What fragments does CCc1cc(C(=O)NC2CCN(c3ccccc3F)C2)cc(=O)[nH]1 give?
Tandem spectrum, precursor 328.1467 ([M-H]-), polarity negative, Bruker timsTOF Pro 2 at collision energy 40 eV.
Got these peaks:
- 94.030;14 C5H4NO-
- 94.066;9 C6H8N-
- 107.038;14 C6H5NO-
- 120.045;7 C7H6NO-
- 122.061;100 C7H8NO-
- 164.072;2 C9H10NO2-
- 165.067;2 C8H9N2O2-
- 328.147;25 C18H19FN3O2-
